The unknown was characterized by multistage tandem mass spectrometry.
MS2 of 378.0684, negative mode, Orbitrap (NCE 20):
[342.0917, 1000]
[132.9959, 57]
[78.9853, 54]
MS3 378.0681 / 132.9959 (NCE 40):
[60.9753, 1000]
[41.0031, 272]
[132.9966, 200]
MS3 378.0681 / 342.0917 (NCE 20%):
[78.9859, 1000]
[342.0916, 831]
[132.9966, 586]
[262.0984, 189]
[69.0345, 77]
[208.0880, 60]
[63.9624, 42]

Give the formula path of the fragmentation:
C17H17ClN3O3S-, minus C13H12ClN3 gives C4H5O3S-
C17H17ClN3O3S-, minus ClH gives C17H16N3O3S-
ADDUCT: [M+Cl]-
FORMULA: C17H17N3O3S
SMILES: CS(=O)(=O)CCC(=O)Nc1ccc(-n2cnc3ccccc32)cc1
